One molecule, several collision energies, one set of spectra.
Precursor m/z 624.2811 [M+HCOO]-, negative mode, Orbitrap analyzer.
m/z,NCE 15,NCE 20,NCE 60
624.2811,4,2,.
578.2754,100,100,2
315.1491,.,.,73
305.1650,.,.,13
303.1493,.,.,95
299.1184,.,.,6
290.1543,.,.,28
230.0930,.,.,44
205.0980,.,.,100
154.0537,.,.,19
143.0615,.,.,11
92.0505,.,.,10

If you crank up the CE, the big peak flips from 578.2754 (C34H36N5O4-) to 205.0980 (C11H13N2O2-).
Q: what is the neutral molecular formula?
C34H37N5O4
Molecular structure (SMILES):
Cc1c(NC(=O)c2ccc(C(C)(C)C)cc2)cccc1-c1cn(C)c(=O)c(Nc2ccc(C(=O)N3CCOCC3)cc2)n1
